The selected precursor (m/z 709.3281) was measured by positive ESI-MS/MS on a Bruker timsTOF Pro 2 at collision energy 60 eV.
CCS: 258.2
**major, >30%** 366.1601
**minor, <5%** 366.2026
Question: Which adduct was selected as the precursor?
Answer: [2M+Na]+
Question: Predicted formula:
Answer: C19H22FN3O2
